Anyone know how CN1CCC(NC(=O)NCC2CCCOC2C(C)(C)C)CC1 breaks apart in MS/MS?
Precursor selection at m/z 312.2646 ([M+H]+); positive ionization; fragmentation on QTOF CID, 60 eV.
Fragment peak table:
70.067 13 C4H8N+
81.071 2 C6H9+
83.074 2 C5H9N+
95.086 4 C7H11+
96.082 9 C6H10N+
98.097 100 C6H12N+
113.072 5 C5H9N2O+
141.103 28 C7H13N2O+
